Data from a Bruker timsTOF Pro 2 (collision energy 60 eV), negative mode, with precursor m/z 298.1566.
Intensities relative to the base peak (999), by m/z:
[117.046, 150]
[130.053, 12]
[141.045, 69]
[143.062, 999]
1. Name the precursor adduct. [M-H]-
2. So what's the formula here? C17H21N3O2
3. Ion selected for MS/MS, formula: C17H20N3O2-
4. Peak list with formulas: 143.062 C9H7N2-; 141.045 C9H5N2-; 117.046 C7H5N2-
5. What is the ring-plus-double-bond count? 9
6. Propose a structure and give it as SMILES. COC1(CC(=O)N2CC(c3nc4ccccc4[nH]3)C2)CCC1
7. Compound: 1-[3-(1H-1,3-benzodiazol-2-yl)azetidin-1-yl]-2-(1-methoxycyclobutyl)ethan-1-one
